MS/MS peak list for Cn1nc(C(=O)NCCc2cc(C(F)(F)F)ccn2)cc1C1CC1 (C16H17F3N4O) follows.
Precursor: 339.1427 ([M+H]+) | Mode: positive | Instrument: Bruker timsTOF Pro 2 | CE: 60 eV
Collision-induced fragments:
tall (above 30% of base peak): 80.0501, 149.0713 [C8H9N2O+], 174.0530 [C8H7F3N+]. medium (5-30%): 81.0452 [C4H5N2+], 94.0657, 95.0607 [C5H7N2+], 105.0450 [C6H5N2+], 121.0764 [C7H9N2+], 126.0150 [C6H2F2N+], 146.0218 [C6H3F3N+]. short (below 5%): 124.0561 [C7H7FN+], 127.0353 [C7H5F2+].
